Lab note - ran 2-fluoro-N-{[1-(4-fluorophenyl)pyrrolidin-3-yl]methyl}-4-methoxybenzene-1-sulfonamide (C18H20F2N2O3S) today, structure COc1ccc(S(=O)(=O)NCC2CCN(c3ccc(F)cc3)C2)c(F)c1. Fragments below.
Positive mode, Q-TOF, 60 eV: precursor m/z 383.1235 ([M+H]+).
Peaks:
176.0877 100% | 162.0719 42% |
122.0405 39% | 141.0352 32% |
123.0475 23% | 148.0564 21% |
95.0292 20% | 124.0559 18% |
110.0166 10% | 161.0638 8% |
113.0399 6% | 125.0398 6% |
111.0481 5% | 136.0566 5% |
77.0385 5% | 150.0717 5%
